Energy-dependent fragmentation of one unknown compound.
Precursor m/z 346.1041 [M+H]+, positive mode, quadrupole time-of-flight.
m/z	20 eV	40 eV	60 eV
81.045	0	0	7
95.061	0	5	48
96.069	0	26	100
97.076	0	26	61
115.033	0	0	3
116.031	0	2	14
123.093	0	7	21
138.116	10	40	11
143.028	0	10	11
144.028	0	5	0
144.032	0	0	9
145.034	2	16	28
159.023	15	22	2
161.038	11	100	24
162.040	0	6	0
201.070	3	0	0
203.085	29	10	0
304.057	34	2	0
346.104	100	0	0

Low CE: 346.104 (C14H18F2N3O3S+) most intense. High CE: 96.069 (C5H8N2+) most intense.
{"fragments": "304.057 C11H12F2N3O3S+, 203.085 C8H15N2O2S+, 143.028 C5H7N2OS+, 138.116 C8H14N2+, 116.031 C5H4F2N+, 97.076 C5H9N2+, 96.069 C5H8N2+", "formula": "C14H17F2N3O3S", "smiles": "Cc1nn(C(C)C)c(C)c1S(=O)(=O)Nc1c(O)cc(F)cc1F"}
